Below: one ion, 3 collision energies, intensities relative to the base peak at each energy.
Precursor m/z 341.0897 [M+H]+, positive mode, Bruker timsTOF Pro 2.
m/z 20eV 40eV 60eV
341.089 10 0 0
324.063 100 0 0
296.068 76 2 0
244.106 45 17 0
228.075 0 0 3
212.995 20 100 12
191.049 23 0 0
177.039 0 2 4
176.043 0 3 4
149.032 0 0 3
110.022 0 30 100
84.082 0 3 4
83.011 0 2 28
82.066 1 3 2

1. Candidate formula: C11H15F3N4O3S
2. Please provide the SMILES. CC1CN(S(=O)(=O)c2cnn(CC(F)(F)F)c2)CC1C(N)=O
3. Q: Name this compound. (3S,4S)-4-methyl-1-{[1-(2,2,2-trifluoroethyl)-1H-pyrazol-4-yl]sulfonyl}pyrrolidine-3-carboxamide
